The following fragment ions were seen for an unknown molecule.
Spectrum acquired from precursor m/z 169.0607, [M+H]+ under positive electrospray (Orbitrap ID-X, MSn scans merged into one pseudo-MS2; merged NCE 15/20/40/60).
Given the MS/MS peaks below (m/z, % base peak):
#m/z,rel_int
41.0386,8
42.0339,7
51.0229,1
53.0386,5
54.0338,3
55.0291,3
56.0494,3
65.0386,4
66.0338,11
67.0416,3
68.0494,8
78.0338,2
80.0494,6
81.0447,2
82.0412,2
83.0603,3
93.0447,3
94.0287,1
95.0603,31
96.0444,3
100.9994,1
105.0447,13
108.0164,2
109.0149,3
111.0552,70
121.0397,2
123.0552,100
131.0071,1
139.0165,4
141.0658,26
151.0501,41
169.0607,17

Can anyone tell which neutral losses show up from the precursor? H2O (water) to 151.0501, CO (carbon monoxide) to 141.0658, CH2O2 (formic acid (or H2O + CO)) to 123.0552. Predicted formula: C7H8N2O3. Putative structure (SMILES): Cc1ccc(=O)n(CC(=O)O)n1.
